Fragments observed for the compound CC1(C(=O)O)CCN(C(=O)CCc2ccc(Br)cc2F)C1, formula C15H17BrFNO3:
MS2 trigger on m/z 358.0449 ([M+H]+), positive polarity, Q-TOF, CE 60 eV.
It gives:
tall [above 30% of base peak]: 186.956 [C7H5BrF+]; 122.053 [C8H7F+]; 84.082 [C5H10N+] | medium [5-30%]: 200.972 [C8H7BrF+]; 121.046 [C8H6F+]; 112.076 [C6H10NO+]; 108.038 [C7H5F+]; 102.047; 96.037 [C6H5F+]; 82.065 [C5H8N+] | short [below 5%]: 107.030 [C7H4F+]
